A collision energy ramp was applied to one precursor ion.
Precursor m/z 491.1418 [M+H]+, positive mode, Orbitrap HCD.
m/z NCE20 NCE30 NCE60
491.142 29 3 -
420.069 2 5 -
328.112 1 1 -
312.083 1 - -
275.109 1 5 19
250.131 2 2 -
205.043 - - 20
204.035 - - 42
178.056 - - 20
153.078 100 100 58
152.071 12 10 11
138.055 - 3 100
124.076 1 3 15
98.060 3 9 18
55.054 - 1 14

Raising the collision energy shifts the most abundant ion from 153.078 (C8H11NO2+) to 138.055 (C7H8NO2+).
FRAGMENTS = 205.043 C10H9N2OS+, 178.056 C9H10N2S+, 153.078 C8H11NO2+, 152.071 C8H10NO2+, 138.055 C7H8NO2+, 124.076 C7H10NO+, 98.060 C5H8NO+, 55.054 C4H7+
FORMULA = C22H26N4O5S2
CLASS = Benzene and substituted derivatives / Sulfanilides
SMILES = COc1ccc(NS(=O)(=O)c2cc(-c3nc(C)c(C(=O)N4CCCC4)s3)n(C)c2)c(OC)c1
